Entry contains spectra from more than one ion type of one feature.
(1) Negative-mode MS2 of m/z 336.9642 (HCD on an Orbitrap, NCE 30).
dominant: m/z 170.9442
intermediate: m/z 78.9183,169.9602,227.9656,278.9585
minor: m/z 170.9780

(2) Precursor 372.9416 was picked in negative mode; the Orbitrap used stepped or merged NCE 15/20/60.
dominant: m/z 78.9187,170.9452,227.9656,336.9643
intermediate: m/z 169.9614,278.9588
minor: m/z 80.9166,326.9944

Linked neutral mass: 337.9715 from 336.9642 as [M-H]-; 337.9722 from 372.9416 as [M+Cl]-
1. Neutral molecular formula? C13H11BrN2O2S
2. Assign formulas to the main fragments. from the [M-H]- precursor, 227.9656 C8H7BrNO2-, 170.9442 C6H4BrO-, 78.9183 Br-
3. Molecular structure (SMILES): O=C(COc1cccc(Br)c1)NN=Cc1cccs1
4. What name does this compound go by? 2-(3-bromophenoxy)-N'-(2-thienylmethylene)acetohydrazide
